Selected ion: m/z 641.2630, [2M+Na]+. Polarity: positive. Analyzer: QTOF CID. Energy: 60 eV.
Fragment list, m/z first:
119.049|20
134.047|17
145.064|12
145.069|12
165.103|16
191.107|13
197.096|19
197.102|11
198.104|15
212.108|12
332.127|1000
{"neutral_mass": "309.1365", "precursor_ion": "C38H38N2NaO6+", "formula": "C19H19NO3", "rdbe": "11", "smiles": "COc1cccc(CC(=O)NC(C)c2cc3ccccc3o2)c1"}
